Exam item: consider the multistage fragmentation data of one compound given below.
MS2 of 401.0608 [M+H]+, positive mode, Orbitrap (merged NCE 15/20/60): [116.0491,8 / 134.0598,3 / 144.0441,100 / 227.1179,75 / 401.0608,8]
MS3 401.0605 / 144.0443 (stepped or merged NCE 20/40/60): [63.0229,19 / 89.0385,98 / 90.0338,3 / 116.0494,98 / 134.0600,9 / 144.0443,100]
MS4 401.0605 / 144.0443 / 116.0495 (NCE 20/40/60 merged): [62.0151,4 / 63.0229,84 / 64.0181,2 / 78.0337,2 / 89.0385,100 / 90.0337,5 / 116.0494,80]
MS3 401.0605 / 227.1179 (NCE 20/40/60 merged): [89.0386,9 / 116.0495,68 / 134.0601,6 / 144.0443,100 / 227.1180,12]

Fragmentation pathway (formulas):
C18H18BrN4O2+, minus C9H12BrN3O gives C9H6NO+, minus CO gives C8H6N+
C18H18BrN4O2+, minus C4H3BrN2O gives C14H15N2O+
- Composition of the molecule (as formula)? C18H17BrN4O2
- SMILES: O=C(c1cc2ccccn2c1)N1CCCC(Oc2ncc(Br)cn2)C1
